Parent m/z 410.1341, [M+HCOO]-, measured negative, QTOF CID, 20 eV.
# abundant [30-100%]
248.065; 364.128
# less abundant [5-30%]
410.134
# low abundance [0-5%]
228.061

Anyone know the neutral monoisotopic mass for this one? 365.1351. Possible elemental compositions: C13H24FN5O2S2 (+1.0 ppm), C18H18F3N3O2 (+2.2 ppm), C15H20ClN7O2 (-2.2 ppm), C10H26Cl2FN7S (+7.5 ppm), C17H20FN3O5 (-7.7 ppm); 88 CHNOPSFCl formulas within 10 ppm. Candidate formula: C18H18F3N3O2. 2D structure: N(Cc1ccnc(OCC(F)(F)F)c1)C(=O)NC1Cc2ccccc2C1.
